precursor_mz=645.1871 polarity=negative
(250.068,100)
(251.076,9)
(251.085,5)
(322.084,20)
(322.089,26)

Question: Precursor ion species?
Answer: [2M-H]-
Question: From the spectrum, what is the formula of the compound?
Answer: C16H15F2NO4
Question: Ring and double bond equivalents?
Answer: 9
Question: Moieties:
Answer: carboxylic acid, amide, benzene ring, furan, aryl fluoride
Question: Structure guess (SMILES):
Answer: Cc1cc(C(=O)N(CCC(=O)O)Cc2ccc(F)c(F)c2)co1
Question: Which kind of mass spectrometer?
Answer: Bruker timsTOF Pro 2
Question: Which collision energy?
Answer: 40 eV
Question: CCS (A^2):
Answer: 247.6
